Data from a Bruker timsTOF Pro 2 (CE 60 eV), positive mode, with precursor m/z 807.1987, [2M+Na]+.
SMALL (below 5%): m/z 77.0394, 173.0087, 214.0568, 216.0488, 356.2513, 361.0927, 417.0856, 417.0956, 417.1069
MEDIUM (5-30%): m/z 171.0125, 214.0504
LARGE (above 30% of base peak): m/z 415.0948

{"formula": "C18H20N2O6S", "smiles": "COC(=O)c1ccc(NC(=O)CN(C)S(=O)(=O)c2ccc(OC)cc2)cc1", "name": "methyl 4-[2-(N-methyl-4-methoxybenzenesulfonamido)acetamido]benzoate"}
